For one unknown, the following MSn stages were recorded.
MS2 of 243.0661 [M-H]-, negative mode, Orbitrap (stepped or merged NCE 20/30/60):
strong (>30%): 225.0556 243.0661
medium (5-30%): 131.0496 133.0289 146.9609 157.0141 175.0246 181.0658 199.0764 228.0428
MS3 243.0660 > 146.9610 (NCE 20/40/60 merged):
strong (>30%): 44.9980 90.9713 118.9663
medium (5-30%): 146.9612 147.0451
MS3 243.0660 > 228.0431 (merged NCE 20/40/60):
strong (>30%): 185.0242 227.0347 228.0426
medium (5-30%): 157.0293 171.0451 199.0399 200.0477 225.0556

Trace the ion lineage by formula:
C14H11O4- -(CH3)-> C13H8O4-
formula	C14H12O4
class	Stilbenes
np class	Shikimates and Phenylpropanoids > Stilbenoids > Monomeric stilbenes
smiles	c1ccc(O)c(C=Cc2cc(O)cc(O)c2)c1O
name	Gnetol
